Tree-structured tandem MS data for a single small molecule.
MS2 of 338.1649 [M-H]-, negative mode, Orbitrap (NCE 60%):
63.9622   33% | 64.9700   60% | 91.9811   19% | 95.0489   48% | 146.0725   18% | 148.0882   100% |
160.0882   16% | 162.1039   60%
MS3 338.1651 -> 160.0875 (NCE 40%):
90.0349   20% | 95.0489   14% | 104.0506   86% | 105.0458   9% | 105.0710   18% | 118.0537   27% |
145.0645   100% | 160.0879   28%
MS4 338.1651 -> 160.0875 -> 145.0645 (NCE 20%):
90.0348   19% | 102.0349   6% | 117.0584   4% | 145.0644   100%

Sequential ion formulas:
C15H24N5O2S- -(C6H14N2O2S)-> C9H10N3- -(CH3)-> C8H7N3-
- Write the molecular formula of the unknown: C15H25N5O2S
- Proposed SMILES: Cc1nc(C2CN(S(=O)(=O)N3CCCCC3)CC2C2CC2)n[nH]1
